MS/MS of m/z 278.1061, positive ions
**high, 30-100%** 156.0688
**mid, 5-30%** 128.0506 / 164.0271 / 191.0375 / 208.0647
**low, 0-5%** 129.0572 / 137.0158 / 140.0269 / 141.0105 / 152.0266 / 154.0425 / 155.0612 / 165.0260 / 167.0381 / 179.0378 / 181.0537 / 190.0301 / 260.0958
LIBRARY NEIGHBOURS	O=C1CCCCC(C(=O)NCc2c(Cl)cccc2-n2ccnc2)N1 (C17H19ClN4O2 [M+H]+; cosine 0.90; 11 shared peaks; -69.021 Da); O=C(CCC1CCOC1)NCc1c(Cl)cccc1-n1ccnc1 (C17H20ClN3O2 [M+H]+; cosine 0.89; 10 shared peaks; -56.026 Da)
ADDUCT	[M+H]+
CANDIDATE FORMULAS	C14H16ClN3O (+2.3 ppm), C12H15N5OS (-3.3 ppm), C12H21ClNO2P (-3.7 ppm), C8H17F2NO7 (+5.5 ppm), C7H10F3N9 (-8.3 ppm); 28 CHNOPSFCl formulas within 10 ppm
FORMULA	C14H16ClN3O
PRECURSOR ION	C14H17ClN3O+
SMILES	CCCC(=O)NCc1c(Cl)cccc1-n1ccnc1
NAME	N-{[2-chloro-6-(1H-imidazol-1-yl)phenyl]methyl}butanamide
INSTRUMENT	Bruker timsTOF Pro 2
COLLISION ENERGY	40 eV
CCS	162.4
